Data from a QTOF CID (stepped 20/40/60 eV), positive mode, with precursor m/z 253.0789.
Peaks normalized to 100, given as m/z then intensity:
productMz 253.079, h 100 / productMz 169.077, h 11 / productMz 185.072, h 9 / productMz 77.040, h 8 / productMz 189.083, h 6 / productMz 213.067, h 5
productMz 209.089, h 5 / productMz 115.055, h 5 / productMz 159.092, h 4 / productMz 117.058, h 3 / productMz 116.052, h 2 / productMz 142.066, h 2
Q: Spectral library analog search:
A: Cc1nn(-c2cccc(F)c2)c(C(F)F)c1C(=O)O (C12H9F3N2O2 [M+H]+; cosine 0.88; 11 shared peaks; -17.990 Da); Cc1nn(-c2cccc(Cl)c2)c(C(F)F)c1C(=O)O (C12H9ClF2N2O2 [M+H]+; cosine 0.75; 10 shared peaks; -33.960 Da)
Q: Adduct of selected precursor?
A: [M+H]+
Q: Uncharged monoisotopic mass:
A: 252.0710
Q: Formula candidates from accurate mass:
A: C14H14ClFO (-0.4 ppm), C7H16N4O2S2 (+0.6 ppm), C12H10F2N2O2 (+2.3 ppm); 20 CHNOPSFCl formulas within 10 ppm
Q: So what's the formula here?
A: C12H10F2N2O2
Q: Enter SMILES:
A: c1ccccc1-n1nc(C)c(C(=O)O)c1C(F)F
